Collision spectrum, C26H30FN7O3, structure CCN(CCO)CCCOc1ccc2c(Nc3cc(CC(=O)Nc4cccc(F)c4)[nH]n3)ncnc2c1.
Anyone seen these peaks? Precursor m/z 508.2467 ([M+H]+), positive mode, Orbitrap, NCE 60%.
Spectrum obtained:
strong (>30%): 102.0909 [C5H12NO+] 130.1223 [C7H16NO+]
medium (5-30%): 58.0649 [C3H8N+] 240.0882 [C12H10N5O+]
weak (<5%): 86.0960 [C5H12N+]
